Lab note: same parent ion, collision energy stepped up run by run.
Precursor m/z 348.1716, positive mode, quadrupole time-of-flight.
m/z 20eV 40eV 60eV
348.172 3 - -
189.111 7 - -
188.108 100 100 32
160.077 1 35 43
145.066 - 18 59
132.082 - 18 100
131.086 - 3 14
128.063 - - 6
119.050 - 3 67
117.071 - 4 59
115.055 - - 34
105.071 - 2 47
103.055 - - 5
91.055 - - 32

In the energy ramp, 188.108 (C12H14NO+) starts as the base peak and 132.082 (C9H10N+) ends as it.
1. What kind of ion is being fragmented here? [M+H]+
2. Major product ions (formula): 188.108 C12H14NO+; 160.077 C10H10NO+; 145.066 C10H9O+; 132.082 C9H10N+; 131.086 C10H11+; 119.050 C8H7O+; 117.071 C9H9+; 115.055 C9H7+
3. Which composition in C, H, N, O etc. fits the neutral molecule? C21H21N3O2
4. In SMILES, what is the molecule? Cc1ccc(-c2noc(CN3CCC4(C3)OCc3ccccc34)n2)cc1
